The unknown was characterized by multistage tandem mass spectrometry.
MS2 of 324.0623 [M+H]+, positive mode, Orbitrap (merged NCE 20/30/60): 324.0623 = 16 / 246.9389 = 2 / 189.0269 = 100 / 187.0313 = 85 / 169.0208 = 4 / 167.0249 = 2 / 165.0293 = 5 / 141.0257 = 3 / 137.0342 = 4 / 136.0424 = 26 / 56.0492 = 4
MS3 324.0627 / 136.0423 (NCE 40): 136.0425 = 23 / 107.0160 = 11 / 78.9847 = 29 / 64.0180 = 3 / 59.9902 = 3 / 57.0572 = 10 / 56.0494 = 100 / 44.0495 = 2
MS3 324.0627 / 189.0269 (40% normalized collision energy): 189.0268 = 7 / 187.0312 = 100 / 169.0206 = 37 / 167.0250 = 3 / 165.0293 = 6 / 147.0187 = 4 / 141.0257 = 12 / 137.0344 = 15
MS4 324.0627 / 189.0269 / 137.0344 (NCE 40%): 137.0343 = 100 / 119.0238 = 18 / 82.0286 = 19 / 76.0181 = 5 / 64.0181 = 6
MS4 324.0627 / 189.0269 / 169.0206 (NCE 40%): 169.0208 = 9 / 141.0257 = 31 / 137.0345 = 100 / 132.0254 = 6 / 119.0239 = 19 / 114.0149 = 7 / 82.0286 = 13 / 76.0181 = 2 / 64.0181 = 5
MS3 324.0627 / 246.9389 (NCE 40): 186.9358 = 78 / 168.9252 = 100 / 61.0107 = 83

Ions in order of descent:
C11H13F3N3O3S+, minus C7H3F3N2O gives C4H10NO2S+
C11H13F3N3O3S+, minus C4H9NO2S gives C7H4F3N2O+, minus FH gives C7H3F2N2O+
- Determine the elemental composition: C11H12F3N3O3S
- Library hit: 1,1-dioxo-N-[6-(trifluoromethyl)pyridin-3-yl]-1lambda6-thiomorpholine-4-carboxamide
- Best-matching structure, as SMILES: O=C(Nc1ccc(C(F)(F)F)nc1)N1CCS(=O)(=O)CC1
